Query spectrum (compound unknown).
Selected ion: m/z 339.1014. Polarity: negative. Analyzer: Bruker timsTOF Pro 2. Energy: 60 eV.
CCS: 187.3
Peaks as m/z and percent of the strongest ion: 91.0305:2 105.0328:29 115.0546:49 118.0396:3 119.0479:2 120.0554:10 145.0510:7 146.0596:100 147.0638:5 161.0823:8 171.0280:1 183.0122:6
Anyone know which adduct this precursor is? [M-H]-
Which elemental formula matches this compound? C18H17ClN4O
Canonical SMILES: Cc1nn(C)c2ncc(NC(=O)C3CCc4c(Cl)cccc43)cc12
